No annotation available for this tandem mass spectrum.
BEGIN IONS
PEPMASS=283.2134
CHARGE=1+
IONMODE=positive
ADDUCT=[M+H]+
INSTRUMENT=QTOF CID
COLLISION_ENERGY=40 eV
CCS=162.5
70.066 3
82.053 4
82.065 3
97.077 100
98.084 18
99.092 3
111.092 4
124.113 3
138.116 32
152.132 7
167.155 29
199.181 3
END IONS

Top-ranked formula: C14H26N4O2
Any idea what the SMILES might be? CCC(C)(CN1CCN(C)C(c2nc(C)no2)C1)OC
Common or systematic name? 4-(2-methoxy-2-methylbutyl)-1-methyl-2-(3-methyl-1,2,4-oxadiazol-5-yl)piperazine
